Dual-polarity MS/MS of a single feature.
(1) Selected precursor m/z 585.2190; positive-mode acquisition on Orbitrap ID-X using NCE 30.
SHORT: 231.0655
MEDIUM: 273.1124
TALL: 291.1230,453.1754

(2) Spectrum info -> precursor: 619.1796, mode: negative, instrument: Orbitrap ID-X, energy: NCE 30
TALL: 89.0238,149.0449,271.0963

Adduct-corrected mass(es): 584.2117 from 585.2190 as [M+H]+; 584.2102 from 619.1796 as [M+Cl]-.
Empirical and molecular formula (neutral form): C27H36O14. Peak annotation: from the [M+Cl]- precursor, 149.0449 C5H9O5-; 89.0238 C3H5O3-. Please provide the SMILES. COc1c2c(cc3oc(C)cc(=O)c13)OC(C(C)(C)OC1OC(COC3OCC(O)(CO)C3O)C(O)C(O)C1O)C2.
